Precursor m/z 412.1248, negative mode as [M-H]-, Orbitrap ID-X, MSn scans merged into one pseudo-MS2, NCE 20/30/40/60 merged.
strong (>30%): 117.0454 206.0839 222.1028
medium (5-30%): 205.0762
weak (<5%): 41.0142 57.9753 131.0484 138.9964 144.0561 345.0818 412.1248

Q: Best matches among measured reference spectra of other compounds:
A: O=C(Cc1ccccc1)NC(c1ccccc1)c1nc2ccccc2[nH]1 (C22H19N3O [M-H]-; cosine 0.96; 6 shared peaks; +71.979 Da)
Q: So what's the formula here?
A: C23H19N5OS
Q: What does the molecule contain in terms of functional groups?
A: amide; benzene ring; imidazole; thiazole
Q: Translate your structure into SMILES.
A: O=C(Cc1csc(-n2cccc2)n1)NC(c1ccccc1)c1nc2ccccc2[nH]1
Q: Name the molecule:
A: N-[1H-benzimidazol-2-yl(phenyl)methyl]-2-[2-(1H-pyrrol-1-yl)-1,3-thiazol-4-yl]acetamide
